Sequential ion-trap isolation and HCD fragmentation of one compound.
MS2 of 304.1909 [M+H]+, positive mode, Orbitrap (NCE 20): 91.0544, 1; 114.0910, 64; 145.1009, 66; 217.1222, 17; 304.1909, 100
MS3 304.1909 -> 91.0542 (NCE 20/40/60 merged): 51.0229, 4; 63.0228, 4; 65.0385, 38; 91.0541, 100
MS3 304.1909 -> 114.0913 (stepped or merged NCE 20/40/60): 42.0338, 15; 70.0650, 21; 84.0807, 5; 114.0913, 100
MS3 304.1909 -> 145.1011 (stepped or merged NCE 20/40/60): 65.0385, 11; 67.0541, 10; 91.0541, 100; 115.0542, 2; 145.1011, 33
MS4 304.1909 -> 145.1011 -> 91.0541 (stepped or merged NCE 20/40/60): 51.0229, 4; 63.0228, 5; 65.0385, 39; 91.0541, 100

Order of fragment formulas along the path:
C18H26NO3+ -(C11H19NO3)-> C7H7+
C18H26NO3+ -(C12H14O2)-> C6H12NO+
C18H26NO3+ -(C7H13NO3)-> C11H13+ -(C4H6)-> C7H7+
formula: C18H25NO3
smiles: O=C(OCCN1CCOCC1)C1(c2ccccc2)CCCC1
